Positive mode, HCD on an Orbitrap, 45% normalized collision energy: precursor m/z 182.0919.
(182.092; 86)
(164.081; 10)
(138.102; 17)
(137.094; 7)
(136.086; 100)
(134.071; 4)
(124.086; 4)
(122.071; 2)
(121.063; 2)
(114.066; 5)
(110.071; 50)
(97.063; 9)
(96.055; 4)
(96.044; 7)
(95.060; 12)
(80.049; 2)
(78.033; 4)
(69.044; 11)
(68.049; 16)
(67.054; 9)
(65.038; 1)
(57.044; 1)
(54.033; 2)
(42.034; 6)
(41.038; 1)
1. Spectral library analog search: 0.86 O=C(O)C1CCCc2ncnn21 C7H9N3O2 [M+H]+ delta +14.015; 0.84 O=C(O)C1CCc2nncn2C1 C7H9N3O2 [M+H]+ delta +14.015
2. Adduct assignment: [M+H]+
3. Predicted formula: C8H11N3O2
4. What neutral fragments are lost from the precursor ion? H2O (water) to 164.081; CO2 (carbon dioxide) to 138.102; CH2O2 (formic acid (or H2O + CO)) to 136.086
5. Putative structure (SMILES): Cc1nc2n(n1)CC(C(=O)O)CC2
